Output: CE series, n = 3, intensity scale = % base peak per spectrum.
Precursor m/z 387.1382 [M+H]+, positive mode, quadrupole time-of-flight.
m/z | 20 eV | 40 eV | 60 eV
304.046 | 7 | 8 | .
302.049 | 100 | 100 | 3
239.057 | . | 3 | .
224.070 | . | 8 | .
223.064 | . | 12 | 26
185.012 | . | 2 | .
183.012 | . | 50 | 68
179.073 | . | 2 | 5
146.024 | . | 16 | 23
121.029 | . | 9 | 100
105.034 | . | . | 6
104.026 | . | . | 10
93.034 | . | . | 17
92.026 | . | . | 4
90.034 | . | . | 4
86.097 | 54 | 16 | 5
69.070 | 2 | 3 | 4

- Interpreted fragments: 302.049 C15H12NO4S+; 223.064 C14H9NO2+; 183.012 C8H7O3S+; 146.024 C8H4NO2+; 93.034 C6H5O+; 86.097 C5H12N+
- From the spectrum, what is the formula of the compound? C20H22N2O4S
- Structure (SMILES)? CS(=O)(=O)c1ccc(C(=O)Nc2ccccc2C(=O)NC2CCCC2)cc1
